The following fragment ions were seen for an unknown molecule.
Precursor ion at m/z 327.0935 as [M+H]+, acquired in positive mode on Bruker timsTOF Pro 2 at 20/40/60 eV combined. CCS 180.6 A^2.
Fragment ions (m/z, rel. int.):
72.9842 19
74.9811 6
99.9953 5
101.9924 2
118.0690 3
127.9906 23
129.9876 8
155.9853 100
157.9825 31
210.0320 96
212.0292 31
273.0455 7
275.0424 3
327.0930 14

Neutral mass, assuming [M+H]+: 327.0935 - 1.0073 = 326.0862 Da.
82 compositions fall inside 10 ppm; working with C15H19ClN2O2S (+2.0 ppm; RDBE 7).
Reading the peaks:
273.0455 C11H14ClN2O2S+, loss of C4H6
210.0320 C10H9ClNO2+, loss of C5H11NS
155.9853 C6H3ClNO2+, loss of C9H17NS
127.9906 C5H3ClNO+, loss of C10H17NOS
118.0690 C5H12NS+, loss of C10H8ClNO2
99.9953 C4H3ClN+, loss of C11H17NO2S
Give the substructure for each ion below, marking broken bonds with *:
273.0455 *Oc1ncc(C(=O)N2CCCSCC2)cc1Cl
210.0320 *C(=O)c1cnc(OCC2CC2)c(Cl)c1
155.9853 *Oc1ncc(C(*)=O)cc1Cl
127.9906 *Oc1ncc(*)cc1Cl
The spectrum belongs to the C15H19ClN2O2S compound Clc1cc(C(=O)N2CCCSCC2)cnc1OCC1CC1.
